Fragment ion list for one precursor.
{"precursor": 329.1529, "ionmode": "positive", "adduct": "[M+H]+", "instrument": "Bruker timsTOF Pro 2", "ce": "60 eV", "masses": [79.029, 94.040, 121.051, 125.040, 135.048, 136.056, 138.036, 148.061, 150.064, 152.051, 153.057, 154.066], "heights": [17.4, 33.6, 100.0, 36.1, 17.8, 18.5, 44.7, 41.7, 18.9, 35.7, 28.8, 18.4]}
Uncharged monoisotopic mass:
328.1448
Molecular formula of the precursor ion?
C16H18FN6O+
Suggest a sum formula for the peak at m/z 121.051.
C5H5N4+
Interpret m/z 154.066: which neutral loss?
C8H9N5
Formula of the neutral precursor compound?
C16H17FN6O
double_bond_equivalents:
11
Which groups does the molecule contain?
methoxy, aniline nitrogen, benzene ring, piperazine, aryl fluoride
Which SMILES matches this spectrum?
COc1cc(N2CCN(c3ccc4nncn4n3)CC2)ccc1F
